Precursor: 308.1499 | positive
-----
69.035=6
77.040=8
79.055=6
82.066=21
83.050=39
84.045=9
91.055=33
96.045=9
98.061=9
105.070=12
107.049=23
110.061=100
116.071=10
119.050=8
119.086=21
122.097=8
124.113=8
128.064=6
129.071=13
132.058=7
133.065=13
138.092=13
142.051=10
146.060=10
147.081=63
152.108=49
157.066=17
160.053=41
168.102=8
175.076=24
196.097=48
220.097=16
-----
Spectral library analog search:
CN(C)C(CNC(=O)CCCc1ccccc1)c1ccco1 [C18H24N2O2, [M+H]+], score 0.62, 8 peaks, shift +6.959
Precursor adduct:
[M+H]+
Possible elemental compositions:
C13H22FNO6 (-1.6 ppm), C16H21NO5 (+2.1 ppm), C9H19ClFN9 (-3.2 ppm), C9H21F4N5S (-9.0 ppm), C11H19F2N5O3 (-9.7 ppm); 23 CHNOPSFCl formulas within 10 ppm
Molecular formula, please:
C16H21NO5
Best-matching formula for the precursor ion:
C16H22NO5+
Formula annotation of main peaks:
196.097 C10H14NO3+, 160.053 C10H8O2+, 152.108 C9H14NO+, 147.081 C10H11O+, 110.061 C6H8NO+
Moieties:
carboxylic acid, amide, alcohol, benzene ring
Structure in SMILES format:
CC1(C(=O)O)CN(C(=O)C(Oc2ccccc2)C(C)(C)O)C1
Instrument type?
Bruker timsTOF Pro 2
Collision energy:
40 eV
Collision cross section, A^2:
168.3
